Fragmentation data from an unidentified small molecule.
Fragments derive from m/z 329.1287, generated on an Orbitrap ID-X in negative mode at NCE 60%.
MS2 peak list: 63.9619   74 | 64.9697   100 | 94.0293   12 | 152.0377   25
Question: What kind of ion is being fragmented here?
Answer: [M-H]-
Question: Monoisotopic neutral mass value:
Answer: 330.1362
Question: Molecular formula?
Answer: C13H22N4O4S
Question: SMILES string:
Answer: N(C)(CC(=O)NC)c1cccc(S(=O)(=O)NCCOCC)n1
